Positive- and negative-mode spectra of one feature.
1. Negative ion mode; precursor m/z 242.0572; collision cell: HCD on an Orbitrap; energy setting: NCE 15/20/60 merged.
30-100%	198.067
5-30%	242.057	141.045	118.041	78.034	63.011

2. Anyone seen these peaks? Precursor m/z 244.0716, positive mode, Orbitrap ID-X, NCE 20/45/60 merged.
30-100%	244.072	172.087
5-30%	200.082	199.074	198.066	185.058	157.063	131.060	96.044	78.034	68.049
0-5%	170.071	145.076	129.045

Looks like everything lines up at 243.0645 from 242.0572 as [M-H]-; 243.0643 from 244.0716 as [M+H]+ neutral.
Q: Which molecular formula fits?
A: C12H9N3O3
Q: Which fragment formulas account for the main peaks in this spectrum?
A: from the [M-H]- precursor, 198.067 C11H8N3O-
Q: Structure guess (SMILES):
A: c1c(C(=O)O)n(C)c2nc3ccccn3c(=O)c12
